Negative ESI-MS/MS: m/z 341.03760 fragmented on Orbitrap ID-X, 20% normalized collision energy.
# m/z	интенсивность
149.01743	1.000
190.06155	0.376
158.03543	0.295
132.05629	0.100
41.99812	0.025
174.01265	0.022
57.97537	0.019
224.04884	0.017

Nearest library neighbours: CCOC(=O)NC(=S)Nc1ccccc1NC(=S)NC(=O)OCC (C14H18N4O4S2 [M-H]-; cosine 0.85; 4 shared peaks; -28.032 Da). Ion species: [M-H]-. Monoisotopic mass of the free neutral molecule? 342.0456. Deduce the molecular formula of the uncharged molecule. C12H14N4O4S2. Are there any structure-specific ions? 41.99812 = cyanate. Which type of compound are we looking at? Benzene and substituted derivatives. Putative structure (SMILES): O(C)C(=O)N=C(S)Nc1ccccc1NC(S)=NC(=O)OC.
